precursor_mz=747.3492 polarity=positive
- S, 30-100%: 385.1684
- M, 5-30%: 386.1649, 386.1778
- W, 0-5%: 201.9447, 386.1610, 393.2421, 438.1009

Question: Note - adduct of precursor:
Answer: [2M+Na]+
Question: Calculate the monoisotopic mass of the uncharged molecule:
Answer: 362.1806
Question: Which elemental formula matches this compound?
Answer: C20H24F2N2O2
Question: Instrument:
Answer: Bruker timsTOF Pro 2
Question: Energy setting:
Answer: 40 eV
Question: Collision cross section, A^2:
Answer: 264.6
